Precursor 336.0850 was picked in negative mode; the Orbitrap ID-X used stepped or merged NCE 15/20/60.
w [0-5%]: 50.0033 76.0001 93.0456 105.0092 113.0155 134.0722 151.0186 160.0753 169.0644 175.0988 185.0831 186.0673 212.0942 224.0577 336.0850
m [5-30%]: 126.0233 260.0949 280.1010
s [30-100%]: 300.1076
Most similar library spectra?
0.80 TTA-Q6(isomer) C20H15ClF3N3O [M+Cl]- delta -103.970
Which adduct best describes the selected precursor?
[M+Cl]-
Which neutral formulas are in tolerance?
C14H18ClF2N3 (-0.4 ppm), C12H14F3N5O (+1.8 ppm), C10H19F3N3O2P (-3.7 ppm); 16 CHNOPSFCl formulas within 5 ppm
Top-ranked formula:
C12H14F3N5O
Can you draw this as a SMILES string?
Cc1nn(C)c(C)c1-c1cc(C(=O)NCC(F)(F)F)[nH]n1
